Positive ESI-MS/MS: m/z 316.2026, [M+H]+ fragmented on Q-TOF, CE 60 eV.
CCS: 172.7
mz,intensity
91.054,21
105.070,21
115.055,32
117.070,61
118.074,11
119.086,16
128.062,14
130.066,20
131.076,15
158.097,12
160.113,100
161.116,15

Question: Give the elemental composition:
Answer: C18H25N3O2
Question: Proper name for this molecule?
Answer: 1-[2-(1,2,3,4-tetrahydroisoquinolin-2-yl)propanoyl]piperidine-4-carboxamide
Question: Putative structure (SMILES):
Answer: CC(C(=O)N1CCC(C(N)=O)CC1)N1CCc2ccccc2C1
